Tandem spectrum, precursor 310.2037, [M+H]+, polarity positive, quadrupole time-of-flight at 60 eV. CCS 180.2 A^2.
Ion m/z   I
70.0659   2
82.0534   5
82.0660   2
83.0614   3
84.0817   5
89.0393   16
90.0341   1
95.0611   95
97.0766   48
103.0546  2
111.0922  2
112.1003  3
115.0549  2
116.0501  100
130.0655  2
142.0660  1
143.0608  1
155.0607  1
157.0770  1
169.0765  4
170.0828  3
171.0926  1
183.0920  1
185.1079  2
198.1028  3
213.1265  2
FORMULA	C18H23N5
SMILES	C1CN(Cc2ccc(C#N)cc2)CC(C)N1Cc1nccn1C
NAME	4-({3-methyl-4-[(1-methyl-1H-imidazol-2-yl)methyl]piperazin-1-yl}methyl)benzonitrile
